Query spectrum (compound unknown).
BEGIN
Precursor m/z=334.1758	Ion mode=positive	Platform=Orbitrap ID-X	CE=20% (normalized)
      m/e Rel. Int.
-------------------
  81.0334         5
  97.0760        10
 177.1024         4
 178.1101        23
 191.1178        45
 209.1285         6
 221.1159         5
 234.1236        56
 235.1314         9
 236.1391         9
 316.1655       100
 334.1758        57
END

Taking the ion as [M+H]+, the neutral mass is 334.1758 - 1.0073 = 333.1685 Da.
Neutral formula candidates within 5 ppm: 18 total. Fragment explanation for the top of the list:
C15H25F2N3OS -0.3 ppm, 69%
C17H23N3O4 -1.0 ppm, 100%
C12H24ClN7O2 +1.6 ppm, 53%
C11H24N7O3P +2.1 ppm, 63%
C10H20FN9O3 +3.6 ppm, 63%
m/z 209.1285 cannot arise from C15H25F2N3OS, but from C17H23N3O4 it is readily C11H17N2O2+.
The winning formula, C17H23N3O4, shows a -1.0 ppm deviation and RDBE 8.
Going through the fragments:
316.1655 C17H22N3O3+, loss of water (H2O)
234.1236 C12H16N3O2+, loss of C5H8O2
191.1178 C11H15N2O+, loss of C6H9NO3
178.1101 C10H14N2O+, loss of C7H10NO3
97.0760 C5H9N2+, loss of C12H15NO4
Annotated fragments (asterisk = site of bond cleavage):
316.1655 *C(CN1CCN(CC(=O)NCc2ccco2)CC1)c1ccco1
234.1236 *CN1CCN(CC(=O)NCc2ccco2)CC1
191.1178 *CN1CCN(CC(*)c2ccco2)CC1
178.1101 *C(CN1CCN(*)CC1)c1ccco1
Pretty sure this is C(O)(CN1CCN(CC(=O)NCc2ccco2)CC1)c1ccco1 - formula checks out as C17H23N3O4.
